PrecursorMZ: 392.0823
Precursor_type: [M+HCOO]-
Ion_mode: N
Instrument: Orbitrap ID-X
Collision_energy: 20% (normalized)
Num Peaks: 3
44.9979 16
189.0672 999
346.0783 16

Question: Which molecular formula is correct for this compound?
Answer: C17H15ClFN3O2
Question: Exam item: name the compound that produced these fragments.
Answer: EiM08-09420
Question: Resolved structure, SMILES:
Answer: O=C(NCc1cccnc1)C1CC(=O)N(c2ccc(Cl)c(F)c2)C1
